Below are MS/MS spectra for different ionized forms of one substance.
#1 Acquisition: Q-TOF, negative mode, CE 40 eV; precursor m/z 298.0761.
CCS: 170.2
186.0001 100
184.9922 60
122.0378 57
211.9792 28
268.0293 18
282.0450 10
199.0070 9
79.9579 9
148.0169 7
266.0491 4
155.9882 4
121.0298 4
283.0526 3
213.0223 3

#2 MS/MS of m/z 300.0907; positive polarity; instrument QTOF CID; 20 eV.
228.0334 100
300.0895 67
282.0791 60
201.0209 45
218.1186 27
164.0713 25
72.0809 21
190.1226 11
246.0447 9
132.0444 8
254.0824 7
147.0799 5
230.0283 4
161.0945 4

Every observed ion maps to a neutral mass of 299.0834 from 298.0761 as [M-H]-, 299.0834 from 300.0907 as [M+H]+.
Composition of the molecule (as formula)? C13H17NO5S. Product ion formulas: from the [M+H]+ precursor, 282.0791 C13H16NO4S+, 246.0447 C9H12NO5S+, 228.0334 C9H10NO4S+, 201.0209 C8H9O4S+, 72.0809 C4H10N+. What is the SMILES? C=CC(C)NS(=O)(=O)c1ccc(OC)c(CC(=O)O)c1.
